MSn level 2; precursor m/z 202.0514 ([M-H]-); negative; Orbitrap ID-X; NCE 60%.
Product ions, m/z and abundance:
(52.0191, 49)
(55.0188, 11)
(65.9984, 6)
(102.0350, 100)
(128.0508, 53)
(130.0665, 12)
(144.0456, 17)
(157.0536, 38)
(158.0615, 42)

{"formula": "C11H9NO3", "smiles": "O=C(O)Cn1ccc(=O)c2ccccc21"}
